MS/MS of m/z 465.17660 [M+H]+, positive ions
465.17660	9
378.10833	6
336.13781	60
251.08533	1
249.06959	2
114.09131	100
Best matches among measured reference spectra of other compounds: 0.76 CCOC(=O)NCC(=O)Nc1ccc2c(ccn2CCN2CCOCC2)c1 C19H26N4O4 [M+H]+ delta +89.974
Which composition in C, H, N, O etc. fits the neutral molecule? C22H26F2N4O3S
Can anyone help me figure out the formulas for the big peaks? 378.10833 C18H18F2N3O2S+, 336.13781 C16H22N3O3S+, 114.09131 C6H12NO+
Give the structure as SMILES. O=C(CSc1nc(=O)n(CCN2CCOCC2)c2c1CCCC2)Nc1ccc(F)c(F)c1
MS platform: Orbitrap ID-X
Energy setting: NCE 20%
